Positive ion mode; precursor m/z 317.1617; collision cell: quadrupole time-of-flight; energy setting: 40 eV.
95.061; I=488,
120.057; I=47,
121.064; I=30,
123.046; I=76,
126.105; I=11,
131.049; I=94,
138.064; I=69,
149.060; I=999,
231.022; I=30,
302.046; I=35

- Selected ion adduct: [M+H]+
- Neutral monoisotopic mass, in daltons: 316.1535
- Predicted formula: C16H20N4O3
- Assign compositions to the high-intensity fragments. 149.060 C9H9O2+; 131.049 C9H7O+; 123.046 C7H7O2+; 120.057 C6H6N3+; 95.061 C5H7N2+
- Substructures: urea, benzene ring, pyrazole
- Structure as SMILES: Cn1cc(CN(C)C(=O)NCc2ccc3c(c2)OCCO3)cn1
